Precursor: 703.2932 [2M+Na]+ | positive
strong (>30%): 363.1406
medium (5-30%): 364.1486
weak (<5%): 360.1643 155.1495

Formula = C16H19F3N4O
Fragments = 363.1406 C16H19F3N4NaO+
Instrument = Bruker timsTOF Pro 2
Collision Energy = 20/40/60 eV combined
